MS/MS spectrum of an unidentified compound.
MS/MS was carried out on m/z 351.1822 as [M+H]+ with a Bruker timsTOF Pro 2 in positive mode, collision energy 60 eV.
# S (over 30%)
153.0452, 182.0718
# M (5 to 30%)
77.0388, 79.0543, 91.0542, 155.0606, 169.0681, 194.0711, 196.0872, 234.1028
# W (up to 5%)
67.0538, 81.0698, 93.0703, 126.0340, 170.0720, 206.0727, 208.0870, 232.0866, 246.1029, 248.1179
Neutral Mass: 350.1743
Precursor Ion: C20H23N4O2+
Fragments: 182.0718 C11H8N3+; 153.0452 C10H5N2+; 91.0542 C7H7+
Formula: C20H22N4O2
Rdbe: 12
Smiles: N#Cc1cc(N2CCC(C3OCCC3C(N)=O)CC2)nc2ccccc12
